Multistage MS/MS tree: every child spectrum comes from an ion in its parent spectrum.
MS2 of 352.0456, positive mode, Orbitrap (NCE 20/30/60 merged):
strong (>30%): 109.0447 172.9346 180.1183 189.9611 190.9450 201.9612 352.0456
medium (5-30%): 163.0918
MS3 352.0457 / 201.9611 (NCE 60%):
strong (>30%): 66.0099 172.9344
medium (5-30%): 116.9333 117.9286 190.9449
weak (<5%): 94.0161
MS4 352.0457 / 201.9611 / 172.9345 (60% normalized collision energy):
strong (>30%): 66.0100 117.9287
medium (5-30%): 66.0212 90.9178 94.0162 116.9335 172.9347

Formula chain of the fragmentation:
C15H16BrFN3O+, minus C10H11F gives C5H5BrN3O+, minus CH3N gives C4H2BrN2O+
Q: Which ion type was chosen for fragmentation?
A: [M+H]+
Q: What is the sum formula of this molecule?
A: C15H15BrFN3O
Q: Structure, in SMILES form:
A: c1ccc(F)cc1CC1CCCN1C(=O)c1[nH]ncc1Br
